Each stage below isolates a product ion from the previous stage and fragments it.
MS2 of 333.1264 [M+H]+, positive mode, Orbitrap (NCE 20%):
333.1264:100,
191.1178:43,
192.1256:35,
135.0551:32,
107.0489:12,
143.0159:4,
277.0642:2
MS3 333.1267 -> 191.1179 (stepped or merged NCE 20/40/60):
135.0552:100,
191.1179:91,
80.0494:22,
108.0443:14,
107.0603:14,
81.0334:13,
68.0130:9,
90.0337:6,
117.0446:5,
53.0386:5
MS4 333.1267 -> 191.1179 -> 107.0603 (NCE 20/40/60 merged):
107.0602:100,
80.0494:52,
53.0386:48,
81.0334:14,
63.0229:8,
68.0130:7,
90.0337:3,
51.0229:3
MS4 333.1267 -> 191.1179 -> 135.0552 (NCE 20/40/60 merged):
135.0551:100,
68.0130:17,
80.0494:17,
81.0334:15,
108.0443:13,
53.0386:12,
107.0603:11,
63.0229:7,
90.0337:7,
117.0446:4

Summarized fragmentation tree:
C17H21N2O3S+ -(C6H6O2S)-> C11H15N2O+ -(C5H8O)-> C6H7N2+
C17H21N2O3S+ -(C6H6O2S)-> C11H15N2O+ -(C4H8)-> C7H7N2O+
Composition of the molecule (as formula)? C17H20N2O3S
SMILES: CCCCOc1ccc(C=NNS(=O)(=O)c2ccccc2)cc1
